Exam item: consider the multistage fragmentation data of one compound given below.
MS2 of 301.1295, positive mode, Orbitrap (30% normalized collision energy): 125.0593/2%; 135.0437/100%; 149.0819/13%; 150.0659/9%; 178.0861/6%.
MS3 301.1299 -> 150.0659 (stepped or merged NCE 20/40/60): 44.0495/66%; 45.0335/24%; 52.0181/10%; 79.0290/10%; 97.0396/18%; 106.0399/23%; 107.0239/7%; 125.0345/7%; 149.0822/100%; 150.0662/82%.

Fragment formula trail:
C15H17N4O3+ -(C8H9NO2)-> C7H8N3O+
Question: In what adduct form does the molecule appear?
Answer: [M+H]+
Question: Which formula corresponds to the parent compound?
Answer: C15H16N4O3
Question: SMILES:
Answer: N(CCNC(=O)c1cnccn1)C(=O)c1cccc(OC)c1
